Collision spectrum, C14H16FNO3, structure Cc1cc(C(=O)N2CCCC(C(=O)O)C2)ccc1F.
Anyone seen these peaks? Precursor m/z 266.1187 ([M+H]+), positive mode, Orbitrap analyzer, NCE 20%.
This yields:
84.081 57 C5H10N+, 112.076 155 C6H10NO+, 137.040 1000 C8H6FO+, 220.113 27 C13H15FNO+, 248.108 169 C14H15FNO2+, 266.118 222 C14H17FNO3+
